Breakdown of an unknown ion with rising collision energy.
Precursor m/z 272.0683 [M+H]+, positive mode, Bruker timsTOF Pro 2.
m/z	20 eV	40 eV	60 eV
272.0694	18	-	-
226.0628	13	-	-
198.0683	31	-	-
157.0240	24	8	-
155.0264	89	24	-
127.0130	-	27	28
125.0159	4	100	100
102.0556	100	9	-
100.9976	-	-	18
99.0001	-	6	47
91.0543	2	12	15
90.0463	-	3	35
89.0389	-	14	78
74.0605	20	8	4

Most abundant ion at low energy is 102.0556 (C4H8NO2+); at high energy it is 125.0159 (C7H6Cl+).
Formula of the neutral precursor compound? C12H14ClNO4. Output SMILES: Cc1cc(Cl)ccc1OCC(=O)N(C)CC(=O)O.
